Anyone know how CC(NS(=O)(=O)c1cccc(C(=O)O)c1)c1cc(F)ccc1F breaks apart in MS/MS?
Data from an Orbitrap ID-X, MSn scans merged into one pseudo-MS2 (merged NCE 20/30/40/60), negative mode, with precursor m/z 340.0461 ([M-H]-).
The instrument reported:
minor: m/z 141.0015 [C6H5O2S-]	77.9781	77.9655 [NO2S-]	72.0005 [C6-]	64.9701 [HO2S-]
moderate: m/z 340.0456 [C15H12F2NO4S-]	296.0557 [C14H12F2NO2S-]	220.0243	182.0278 [C8H8NO2S-]	79.9811 [H2NO2S-]	78.9733 [HNO2S-]	73.0083 [C6H-]	63.9624 [O2S-]	61.9705 [NOS-]
major: m/z 156.0124 [C6H6NO2S-]	113.0209 [C6H3F2-]	93.0146 [C6H2F-]	92.0506
